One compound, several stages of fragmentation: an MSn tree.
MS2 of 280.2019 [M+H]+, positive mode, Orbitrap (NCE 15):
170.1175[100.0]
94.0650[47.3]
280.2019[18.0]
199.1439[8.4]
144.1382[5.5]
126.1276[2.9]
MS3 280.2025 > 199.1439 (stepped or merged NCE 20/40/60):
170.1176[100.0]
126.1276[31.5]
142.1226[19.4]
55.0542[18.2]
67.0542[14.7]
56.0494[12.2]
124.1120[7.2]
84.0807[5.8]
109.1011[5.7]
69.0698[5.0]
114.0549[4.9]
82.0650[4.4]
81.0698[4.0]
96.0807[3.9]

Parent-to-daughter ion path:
C15H26N3O2+ -(C5H7N)-> C10H19N2O2+
Formula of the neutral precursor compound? C15H25N3O2. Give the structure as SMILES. CCC1(CO)CCN(C(=O)NCc2cccn2C)CC1.
